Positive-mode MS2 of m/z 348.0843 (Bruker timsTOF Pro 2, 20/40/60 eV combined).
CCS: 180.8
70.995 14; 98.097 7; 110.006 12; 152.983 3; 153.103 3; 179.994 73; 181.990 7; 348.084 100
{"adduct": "[M+H]+", "neutral_mass": "347.0762", "candidate_formulas": "C16H17N3O2S2 (+2.3 ppm), C13H18F5NS2 (-8.8 ppm), C9H15F6NO6 (-9.6 ppm); 95 CHNOPSFCl formulas within 10 ppm", "formula": "C16H17N3O2S2", "fragments": "179.994 C8H6NS2+; 98.097 C6H12N+", "name": "3-{[2-(thiophen-3-yl)-1,3-thiazol-4-yl]methyl}-1,3-diazaspiro[4.5]decane-2,4-dione", "smiles": "O=C1NC2(CCCCC2)C(=O)N1Cc1csc(-c2ccsc2)n1"}
